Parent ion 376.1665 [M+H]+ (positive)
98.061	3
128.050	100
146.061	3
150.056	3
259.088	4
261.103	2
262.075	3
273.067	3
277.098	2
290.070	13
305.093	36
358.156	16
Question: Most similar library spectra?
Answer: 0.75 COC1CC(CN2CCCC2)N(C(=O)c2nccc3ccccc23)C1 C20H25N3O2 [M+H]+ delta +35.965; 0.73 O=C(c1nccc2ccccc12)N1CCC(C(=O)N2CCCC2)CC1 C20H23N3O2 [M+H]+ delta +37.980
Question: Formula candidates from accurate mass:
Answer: C22H21N3O3 (+2.5 ppm), C17H21F4N3O2 (+6.0 ppm), C11H21N9O6 (-6.0 ppm), C15H28ClF2NO5 (-8.5 ppm); 83 CHNOPSFCl formulas within 10 ppm
Question: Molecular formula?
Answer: C22H21N3O3
Question: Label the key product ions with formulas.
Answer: 358.156 C22H20N3O2+, 305.093 C18H13N2O3+, 262.075 C16H10N2O2+, 259.088 C17H11N2O+, 150.056 C8H8NO2+, 146.061 C9H8NO+, 128.050 C9H6N+
Question: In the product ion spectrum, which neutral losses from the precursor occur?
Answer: H2O (water) to 358.156; C4H9N (pyrrolidine) to 305.093
Question: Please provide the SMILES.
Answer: COc1ccc(C(=O)N2CCCC2)cc1NC(=O)c1ccc2ccccc2n1
Question: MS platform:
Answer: Bruker timsTOF Pro 2
Question: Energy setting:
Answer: 40 eV
Question: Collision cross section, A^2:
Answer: 195.5
